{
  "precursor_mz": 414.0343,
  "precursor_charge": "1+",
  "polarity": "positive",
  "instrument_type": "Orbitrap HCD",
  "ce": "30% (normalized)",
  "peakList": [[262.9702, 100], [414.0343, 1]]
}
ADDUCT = [M+H]+
NEUTRAL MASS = 413.0263
FORMULA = C20H16BrNO4
SMILES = COc1c(C(=O)Nc2ccc3c(c2)OCCO3)cc2ccccc2c1Br
NAME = 4-bromo-N-(2,3-dihydro-1,4-benzodioxin-6-yl)-3-methoxynaphthalene-2-carboxamide
